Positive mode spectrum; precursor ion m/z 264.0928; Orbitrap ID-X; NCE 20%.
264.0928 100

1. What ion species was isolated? [M+H]+
2. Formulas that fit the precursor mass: C8H14FN5O2S (+1.1 ppm), C16H10FN3 (-1.3 ppm), C6H16F2N3O4P (+3.3 ppm), C12H19Cl2NO (+4.4 ppm); 8 CHNOPSFCl formulas within 5 ppm
3. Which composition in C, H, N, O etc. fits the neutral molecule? C16H10FN3
